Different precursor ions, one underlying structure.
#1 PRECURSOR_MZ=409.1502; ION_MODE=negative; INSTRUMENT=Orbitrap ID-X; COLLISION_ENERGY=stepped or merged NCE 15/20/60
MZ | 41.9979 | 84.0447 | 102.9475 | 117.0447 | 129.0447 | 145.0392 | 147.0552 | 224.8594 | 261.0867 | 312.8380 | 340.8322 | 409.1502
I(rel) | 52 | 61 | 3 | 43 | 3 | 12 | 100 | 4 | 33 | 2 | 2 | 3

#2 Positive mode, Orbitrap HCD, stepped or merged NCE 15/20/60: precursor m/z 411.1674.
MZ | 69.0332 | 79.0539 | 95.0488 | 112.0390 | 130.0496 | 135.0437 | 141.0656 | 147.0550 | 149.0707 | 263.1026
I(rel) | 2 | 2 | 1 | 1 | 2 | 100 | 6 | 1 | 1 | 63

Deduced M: 410.1575 from 409.1502 as [M-H]-, 410.1601 from 411.1674 as [M+H]+.
1. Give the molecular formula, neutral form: C21H22N4O5
2. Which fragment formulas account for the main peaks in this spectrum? from the [M+H]+ precursor, 263.1026 C13H15N2O4+; 141.0656 C6H9N2O2+; 135.0437 C8H7O2+
3. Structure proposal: O=C(CCCNC(=O)N1CC(=O)Nc2ccccc21)NCc1ccc2c(c1)OCO2
